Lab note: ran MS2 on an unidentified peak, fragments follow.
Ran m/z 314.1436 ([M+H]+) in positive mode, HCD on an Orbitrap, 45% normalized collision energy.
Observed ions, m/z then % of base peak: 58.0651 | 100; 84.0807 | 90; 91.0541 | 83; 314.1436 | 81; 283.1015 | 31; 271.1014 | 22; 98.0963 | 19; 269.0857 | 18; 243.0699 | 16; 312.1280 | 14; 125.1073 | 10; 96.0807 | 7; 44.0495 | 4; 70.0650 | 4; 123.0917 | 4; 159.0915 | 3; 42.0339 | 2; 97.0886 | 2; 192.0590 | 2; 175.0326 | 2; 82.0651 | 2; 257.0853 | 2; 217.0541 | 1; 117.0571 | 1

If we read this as [M+H]+, the neutral should be 314.1436 - 1.0073 = 313.1363 Da.
Searched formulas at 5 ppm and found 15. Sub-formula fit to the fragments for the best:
C17H25Cl2N -0.3 ppm, 95%
C16H19N5S +0.7 ppm, 100%
C15H21ClFN3O +1.9 ppm, 100%
C14H21FN3O2P +2.5 ppm, 92%
Rather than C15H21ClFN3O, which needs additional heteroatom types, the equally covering C16H19N5S is selected (+0.7 ppm, RDBE 10).
Here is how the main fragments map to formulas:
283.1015 C15H15N4S+, loss of methylamine (CH5N)
271.1014 C14H15N4S+, loss of C2H5N
91.0541 C7H7+, loss of C9H13N5S; benzyl/tropylium
84.0807 C5H10N+, loss of C11H10N4S; tetrahydropyridinium (piperidine type)
58.0651 C3H8N+, loss of C13H12N4S
Parts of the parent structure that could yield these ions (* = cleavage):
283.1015 *CCCC(C*)c1nnc2sc(Cc3ccccc3)nn12
91.0541 *Cc1ccccc1
The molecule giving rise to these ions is CN1CCCC(c2nnc3sc(Cc4ccccc4)nn23)C1 (C16H19N5S).
